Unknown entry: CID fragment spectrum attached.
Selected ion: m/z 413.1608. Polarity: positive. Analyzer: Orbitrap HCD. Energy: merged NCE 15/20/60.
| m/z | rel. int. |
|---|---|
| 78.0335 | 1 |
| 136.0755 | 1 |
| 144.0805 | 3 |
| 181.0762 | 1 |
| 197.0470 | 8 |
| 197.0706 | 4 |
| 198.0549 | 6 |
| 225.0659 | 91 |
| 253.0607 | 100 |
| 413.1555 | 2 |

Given [M+H]+, one obtains M = 413.1608 - 1.0073 = 412.1535 Da.
Searched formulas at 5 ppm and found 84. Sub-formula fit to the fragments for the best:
C24H20N4O3 0.0 ppm, 100%
C17H20N10OS -1.7 ppm, 100%
C11H19F3N10O4 -1.8 ppm, 100%
C19H21ClN8O +2.0 ppm, 100%
Tie-break: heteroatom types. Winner C24H20N4O3 (0.0 ppm, RDBE 17); runner-up C17H20N10OS needs more element kinds.
Peak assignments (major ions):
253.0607 C14H9N2O3+, loss of C10H12N2
225.0659 C13H9N2O2+, loss of C11H12N2O
198.0549 C12H8NO2+, loss of C12H13N3O
197.0706 C12H9N2O+, loss of C12H12N2O2
The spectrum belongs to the C24H20N4O3 compound O=C(CN1C(=O)c2cccnc2Oc2ccccc21)NCCc1c[nH]c2ccccc12.
Heads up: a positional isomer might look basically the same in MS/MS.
